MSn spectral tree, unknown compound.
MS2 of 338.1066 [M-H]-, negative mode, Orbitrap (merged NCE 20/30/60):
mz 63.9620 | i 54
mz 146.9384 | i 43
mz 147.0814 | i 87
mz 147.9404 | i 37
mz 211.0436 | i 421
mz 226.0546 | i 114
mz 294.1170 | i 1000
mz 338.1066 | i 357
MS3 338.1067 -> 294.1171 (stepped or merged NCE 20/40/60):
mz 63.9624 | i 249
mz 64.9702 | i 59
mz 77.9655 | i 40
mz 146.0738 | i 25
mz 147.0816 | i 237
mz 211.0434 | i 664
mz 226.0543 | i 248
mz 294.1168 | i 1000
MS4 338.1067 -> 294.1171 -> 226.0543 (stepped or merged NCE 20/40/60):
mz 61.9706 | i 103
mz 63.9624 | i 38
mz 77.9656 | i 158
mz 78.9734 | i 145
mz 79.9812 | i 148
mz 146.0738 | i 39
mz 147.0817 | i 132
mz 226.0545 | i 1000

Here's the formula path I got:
C16H20NO5S- -(CO2)-> C15H20NO3S- -(C5H8)-> C10H12NO3S-
Question: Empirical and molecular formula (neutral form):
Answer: C16H21NO5S
Question: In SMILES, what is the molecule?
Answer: CC1C(C(=O)O)CCN1S(=O)(=O)c1ccc2c(c1)CC(C)(C)O2
